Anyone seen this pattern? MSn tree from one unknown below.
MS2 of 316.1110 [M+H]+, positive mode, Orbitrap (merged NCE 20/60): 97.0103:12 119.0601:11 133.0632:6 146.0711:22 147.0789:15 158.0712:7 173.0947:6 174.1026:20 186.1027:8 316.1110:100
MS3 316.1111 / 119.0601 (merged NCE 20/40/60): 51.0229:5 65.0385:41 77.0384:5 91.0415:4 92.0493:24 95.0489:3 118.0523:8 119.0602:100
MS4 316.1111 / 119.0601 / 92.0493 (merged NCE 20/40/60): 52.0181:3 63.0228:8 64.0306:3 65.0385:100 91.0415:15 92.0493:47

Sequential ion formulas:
C16H18N3O2S+, minus C9H11NO2S gives C7H7N2+, minus CHN gives C6H6N+
Q: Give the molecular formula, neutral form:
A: C16H17N3O2S
Q: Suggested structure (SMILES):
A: O=C(Cn1c(NCCCO)nc2ccccc21)c1cccs1
Q: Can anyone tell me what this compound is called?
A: 2-{2-[(3-hydroxypropyl)amino]-1H-benzimidazol-1-yl}-1-(2-thienyl)ethanone
